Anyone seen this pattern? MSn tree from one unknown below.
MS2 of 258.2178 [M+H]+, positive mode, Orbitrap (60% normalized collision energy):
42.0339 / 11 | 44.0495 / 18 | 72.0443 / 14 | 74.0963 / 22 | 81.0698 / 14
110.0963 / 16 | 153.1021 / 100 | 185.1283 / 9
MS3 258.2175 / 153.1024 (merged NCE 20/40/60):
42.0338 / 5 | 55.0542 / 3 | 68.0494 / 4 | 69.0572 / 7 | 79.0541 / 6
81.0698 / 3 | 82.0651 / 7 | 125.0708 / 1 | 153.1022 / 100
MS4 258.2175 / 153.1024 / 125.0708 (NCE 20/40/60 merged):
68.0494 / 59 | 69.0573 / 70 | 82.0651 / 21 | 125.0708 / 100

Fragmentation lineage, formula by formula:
C13H28N3O2+, minus C5H15NO gives C8H13N2O+, minus C2H4 gives C6H9N2O+
1. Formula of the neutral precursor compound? C13H27N3O2
2. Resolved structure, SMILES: C1(CNC(=O)N(CC)CC)(COC)CCNCC1
